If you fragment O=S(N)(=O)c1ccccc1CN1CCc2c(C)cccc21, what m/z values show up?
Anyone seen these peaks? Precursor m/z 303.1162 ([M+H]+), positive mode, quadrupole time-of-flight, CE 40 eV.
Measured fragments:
117.0574,6 <C8H7N+>; 118.0653,11 <C8H8N+>; 132.0813,51 <C9H10N+>; 133.0890,100 <C9H11N+>; 194.0961,3 <C14H12N+>; 206.0962,6 <C15H12N+>; 207.1043,10 <C15H13N+>; 220.1123,3 <C16H14N+>
222.1279,2 <C16H16N+>
Collision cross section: 165.1
